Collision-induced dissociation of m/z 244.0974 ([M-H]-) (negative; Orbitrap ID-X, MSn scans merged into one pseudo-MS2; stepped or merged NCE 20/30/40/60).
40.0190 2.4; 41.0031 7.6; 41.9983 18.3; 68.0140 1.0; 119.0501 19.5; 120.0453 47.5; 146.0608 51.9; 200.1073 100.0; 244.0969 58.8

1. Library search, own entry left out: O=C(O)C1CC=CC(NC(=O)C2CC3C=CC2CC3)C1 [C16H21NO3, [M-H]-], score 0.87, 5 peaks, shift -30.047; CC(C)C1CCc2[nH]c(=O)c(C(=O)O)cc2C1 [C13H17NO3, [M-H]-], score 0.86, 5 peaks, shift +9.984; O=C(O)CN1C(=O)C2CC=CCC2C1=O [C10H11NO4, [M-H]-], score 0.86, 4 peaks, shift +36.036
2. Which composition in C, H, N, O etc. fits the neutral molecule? C14H15NO3
3. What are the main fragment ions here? 200.1073 C13H14NO-, 146.0608 C9H8NO-, 120.0453 C7H6NO-
4. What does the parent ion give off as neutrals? CO2 (carbon dioxide) to 200.1073
5. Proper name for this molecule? 3-[(cyclohex-3-en-1-yl)carbamoyl]benzoic acid
6. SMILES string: O=C(O)c1cccc(C(=O)NC2CC=CCC2)c1
